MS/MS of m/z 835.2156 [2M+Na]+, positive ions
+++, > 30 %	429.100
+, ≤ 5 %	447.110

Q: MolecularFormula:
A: C20H23ClN2O3S
Q: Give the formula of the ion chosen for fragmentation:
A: C40H46Cl2N4NaO6S2+
Q: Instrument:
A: Bruker timsTOF Pro 2
Q: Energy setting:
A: 20 eV
Q: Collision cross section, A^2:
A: 261.1
